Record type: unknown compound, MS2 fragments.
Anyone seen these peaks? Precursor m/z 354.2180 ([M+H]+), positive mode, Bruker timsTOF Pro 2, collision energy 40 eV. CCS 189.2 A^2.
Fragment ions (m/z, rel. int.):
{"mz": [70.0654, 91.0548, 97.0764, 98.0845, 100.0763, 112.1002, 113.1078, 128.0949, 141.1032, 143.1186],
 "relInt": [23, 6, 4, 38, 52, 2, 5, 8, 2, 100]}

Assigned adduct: [M+H]+. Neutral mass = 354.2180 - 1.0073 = 353.2107 Da.
Of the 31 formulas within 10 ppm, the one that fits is C21H27N3O2 (+1.1 ppm, RDBE 10).
Fragment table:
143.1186 C7H15N2O+, loss of C14H13NO
128.0949 C6H12N2O+, loss of C15H16NO
113.1078 C6H13N2+, loss of C15H15NO2
100.0763 C5H10NO+, loss of C16H18N2O
98.0845 C5H10N2+, loss of C16H18NO2
91.0548 C7H7+, loss of C14H21N3O2; benzyl/tropylium
70.0654 C4H8N+, loss of C17H20N2O2
Portions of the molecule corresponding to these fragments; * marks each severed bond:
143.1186 *CN1CCN(CCO)CC1
128.0949 *N1CCN(CCO)CC1
91.0548 *Cc1ccccc1
Spectrum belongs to N-benzyl-2-[4-(2-hydroxyethyl)piperazin-1-yl]-N-phenylacetamide (C21H27N3O2); structure given as O=C(CN1CCN(CCO)CC1)N(Cc1ccccc1)c1ccccc1.
